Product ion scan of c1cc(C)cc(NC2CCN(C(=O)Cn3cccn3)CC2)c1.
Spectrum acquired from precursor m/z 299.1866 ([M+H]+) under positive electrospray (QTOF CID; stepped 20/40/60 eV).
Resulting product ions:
Mass,Rel. Int.
81.045,697
84.081,191
96.081,80
138.067,353
192.114,999
216.114,311
281.177,165
299.188,888
